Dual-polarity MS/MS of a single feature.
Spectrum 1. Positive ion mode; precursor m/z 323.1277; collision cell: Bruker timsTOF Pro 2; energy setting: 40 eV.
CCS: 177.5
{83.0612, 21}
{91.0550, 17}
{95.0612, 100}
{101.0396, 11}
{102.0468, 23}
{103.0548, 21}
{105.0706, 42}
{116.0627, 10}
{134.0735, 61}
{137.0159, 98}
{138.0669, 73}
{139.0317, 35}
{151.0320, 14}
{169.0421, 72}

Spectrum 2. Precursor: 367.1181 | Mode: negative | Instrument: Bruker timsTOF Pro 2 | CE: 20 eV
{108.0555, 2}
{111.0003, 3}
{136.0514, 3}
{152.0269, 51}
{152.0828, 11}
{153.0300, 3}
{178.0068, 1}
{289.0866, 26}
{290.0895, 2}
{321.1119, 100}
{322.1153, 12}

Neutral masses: 322.1204 from 323.1277 as [M+H]+, 322.1199 from 367.1181 as [M+HCOO]-.
Q: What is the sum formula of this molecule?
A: C15H19ClN4O2
Q: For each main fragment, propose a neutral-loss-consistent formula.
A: from the [M+H]+ precursor, 169.0421 C9H10ClO+, 138.0669 C6H8N3O+, 137.0159 C8H6Cl+, 105.0706 C8H9+, 95.0612 C5H7N2+
Q: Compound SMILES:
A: COCC(NC(=O)NCc1ccnn1C)c1ccc(Cl)cc1
Q: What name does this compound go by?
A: 1-[1-(4-chlorophenyl)-2-methoxyethyl]-3-[(1-methyl-1H-pyrazol-5-yl)methyl]urea
